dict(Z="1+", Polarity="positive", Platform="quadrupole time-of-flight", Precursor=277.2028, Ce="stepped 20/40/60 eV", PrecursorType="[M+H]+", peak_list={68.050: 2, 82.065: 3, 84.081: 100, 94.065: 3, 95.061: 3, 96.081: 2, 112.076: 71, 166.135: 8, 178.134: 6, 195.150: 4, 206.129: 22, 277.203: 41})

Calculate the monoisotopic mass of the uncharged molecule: 276.1950. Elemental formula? C15H24N4O. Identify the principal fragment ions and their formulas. 206.129 C11H16N3O+; 112.076 C6H10NO+; 84.081 C5H10N+. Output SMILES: Cc1cnn(CC2CCCN2C(=O)CN(C)C2CC2)c1. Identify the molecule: 2-[cyclopropyl(methyl)amino]-1-{2-[(4-methyl-1H-pyrazol-1-yl)methyl]pyrrolidin-1-yl}ethan-1-one.
